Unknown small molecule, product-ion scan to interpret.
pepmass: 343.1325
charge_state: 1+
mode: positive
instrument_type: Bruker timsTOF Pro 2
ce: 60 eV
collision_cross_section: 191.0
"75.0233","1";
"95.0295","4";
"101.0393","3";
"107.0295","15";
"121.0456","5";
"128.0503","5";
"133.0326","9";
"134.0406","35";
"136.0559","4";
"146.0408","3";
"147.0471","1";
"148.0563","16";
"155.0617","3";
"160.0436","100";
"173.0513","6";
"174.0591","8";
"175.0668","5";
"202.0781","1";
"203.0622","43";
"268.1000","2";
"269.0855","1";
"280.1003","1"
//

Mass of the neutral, [M+H]+ basis: 343.1325 - 1.0073 = 342.1252 Da
A 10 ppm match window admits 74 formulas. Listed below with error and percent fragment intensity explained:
C13H16F2N6O3 +0.1 ppm, 99%
C15H22N2O5S +0.8 ppm, 90%
C14H20FN4O3P -1.4 ppm, 98%
C10H23ClN6O3S +3.3 ppm, 87%
C16H15FN6O2 +3.4 ppm, 99%
NOTE: C16H15FN6O2 and C13H16F2N6O3 tie on coverage -> reporting C16H15FN6O2 (+3.4 ppm, RDBE 12)
Fragment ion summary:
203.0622 C11H8FN2O+, loss of C5H8N4O
175.0668 C10H8FN2+, loss of C6H8N4O2
174.0591 C10H7FN2+, loss of C6H9N4O2
173.0513 C10H6FN2+, loss of C6H10N4O2
160.0436 C9H5FN2+, loss of C7H11N4O2
95.0295 C6H4F+, loss of C10H12N6O2
Annotation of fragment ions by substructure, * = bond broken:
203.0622 *C(=O)c1cc(C)n(-c2ccc(F)cc2)n1
175.0668 *c1cc(C)n(-c2ccc(F)cc2)n1
174.0591 *c1cc(C)n(-c2ccc(F)cc2)n1
173.0513 *c1cc(C)n(-c2ccc(F)cc2)n1
Hence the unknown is Cc1cc(C(=O)Nc2cnn(CC(N)=O)c2)nn1-c1ccc(F)cc1, corresponding to C16H15FN6O2.
